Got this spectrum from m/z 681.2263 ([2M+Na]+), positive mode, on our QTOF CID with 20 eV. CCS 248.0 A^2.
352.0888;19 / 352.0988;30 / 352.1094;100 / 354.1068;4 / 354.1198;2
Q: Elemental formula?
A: C17H16FN3O3
